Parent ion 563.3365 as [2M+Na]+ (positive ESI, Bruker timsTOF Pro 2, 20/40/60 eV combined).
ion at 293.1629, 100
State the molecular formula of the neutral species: C17H22N2O
Peak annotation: 293.1629 C17H22N2NaO+
